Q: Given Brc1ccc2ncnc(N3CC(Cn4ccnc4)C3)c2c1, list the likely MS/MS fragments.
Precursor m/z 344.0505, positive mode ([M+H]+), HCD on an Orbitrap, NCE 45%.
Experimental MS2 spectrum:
over 30%: 121.076, 235.982
5 to 30%: 81.045, 94.065, 106.053, 107.060, 109.076, 119.060, 157.064, 223.982, 261.998, 276.014, 327.024, 344.051
up to 5%: 70.065, 197.095, 206.956, 246.987, 247.982, 264.013
